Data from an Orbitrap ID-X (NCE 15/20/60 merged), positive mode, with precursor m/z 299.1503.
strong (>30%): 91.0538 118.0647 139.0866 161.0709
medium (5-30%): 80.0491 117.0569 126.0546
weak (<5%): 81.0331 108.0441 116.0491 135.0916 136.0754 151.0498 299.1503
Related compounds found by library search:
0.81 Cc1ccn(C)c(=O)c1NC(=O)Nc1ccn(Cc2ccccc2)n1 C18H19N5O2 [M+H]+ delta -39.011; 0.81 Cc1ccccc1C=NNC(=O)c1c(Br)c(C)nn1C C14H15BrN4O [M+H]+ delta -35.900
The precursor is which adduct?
[M+H]+
Neutral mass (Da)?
298.1430
Formula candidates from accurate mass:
C16H18N4O2 (+0.2 ppm), C13H27FO2S2 (-2.1 ppm), C11H21F3N4S (-2.9 ppm); 14 CHNOPSFCl formulas within 5 ppm
Deduce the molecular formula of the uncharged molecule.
C16H18N4O2
Any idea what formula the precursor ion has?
C16H19N4O2+
For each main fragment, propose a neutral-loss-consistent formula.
161.0709 C9H9N2O+; 151.0498 C7H7N2O2+; 139.0866 C7H11N2O+; 135.0916 C8H11N2+; 118.0647 C8H8N+; 117.0569 C8H7N+; 116.0491 C8H6N+; 80.0491 C5H6N+
If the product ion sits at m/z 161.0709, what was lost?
C7H10N2O
Putative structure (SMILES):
C1(c2cccc(NC(=O)N(C)Cc3cccc(=O)[nH]3)n2)CC1
